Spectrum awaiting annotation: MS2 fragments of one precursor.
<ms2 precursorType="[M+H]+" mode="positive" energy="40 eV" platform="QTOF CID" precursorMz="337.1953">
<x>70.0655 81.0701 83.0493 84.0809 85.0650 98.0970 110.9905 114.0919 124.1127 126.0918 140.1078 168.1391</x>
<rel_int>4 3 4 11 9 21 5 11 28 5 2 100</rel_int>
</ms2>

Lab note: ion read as [M+H]+, so M = 337.1953 - 1.0073 = 336.1880 Da.
Taking C18H28N2O2S from the 32 candidates at 10 ppm (+2.6 ppm error, RDBE 6).
Breaking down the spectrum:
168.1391 C10H18NO+, loss of C8H11NOS
124.1127 C8H14N+, loss of C10H15NO2S
114.0919 C6H12NO+, loss of C12H17NOS
110.9905 C5H3OS+, loss of C13H26N2O
98.0970 C6H12N+, loss of C12H17NO2S
85.0650 C5H9O+, loss of C13H20N2OS
84.0809 C5H10N+, loss of C13H19NO2S; tetrahydropyridinium (piperidine type)
All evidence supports C18H28N2O2S with the connectivity c1ccsc1C(=O)N(CCC)C1CCN(CC2CCCO2)CC1.
